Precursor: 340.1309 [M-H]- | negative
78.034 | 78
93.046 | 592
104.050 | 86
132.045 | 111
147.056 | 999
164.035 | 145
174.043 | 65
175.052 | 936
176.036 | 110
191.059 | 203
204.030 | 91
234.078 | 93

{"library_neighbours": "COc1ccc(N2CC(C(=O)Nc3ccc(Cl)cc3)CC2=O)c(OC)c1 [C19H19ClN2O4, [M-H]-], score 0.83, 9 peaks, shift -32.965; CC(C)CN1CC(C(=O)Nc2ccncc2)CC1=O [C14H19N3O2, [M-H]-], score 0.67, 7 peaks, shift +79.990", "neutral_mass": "341.1376", "candidate_formulas": "C18H19N3O4 (+1.8 ppm), C13H19F4N3O3 (+5.6 ppm), C11H16FN9O3 (+6.3 ppm); 55 CHNOPSFCl formulas within 10 ppm", "formula": "C18H19N3O4", "fragments": "175.052 C9H7N2O2-; 147.056 C8H7N2O-; 93.046 C5H5N2-", "smiles": "N(C(=O)C1CC(=O)N(c2ccc(OC)cc2OC)C1)c1ccncc1", "instrument": "Bruker timsTOF Pro 2", "collision_energy": "40 eV", "ccs": "187.8"}
